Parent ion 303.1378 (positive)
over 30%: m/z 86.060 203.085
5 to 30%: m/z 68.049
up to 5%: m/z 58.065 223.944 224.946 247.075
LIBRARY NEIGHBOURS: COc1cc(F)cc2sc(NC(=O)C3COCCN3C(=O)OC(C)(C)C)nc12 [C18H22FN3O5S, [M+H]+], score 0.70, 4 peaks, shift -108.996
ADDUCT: [M+H]+
FORMULA: C13H22N2O4S
PRECURSOR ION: C13H23N2O4S+
GROUPS: amide, alcohol, carbamate, thioether, pyrrolidine
SMILES: CC(C)(C)OC(=O)N1CC(O)CC1C(=O)N1CCSC1
INSTRUMENT: Orbitrap ID-X
COLLISION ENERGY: stepped or merged NCE 15/20/60
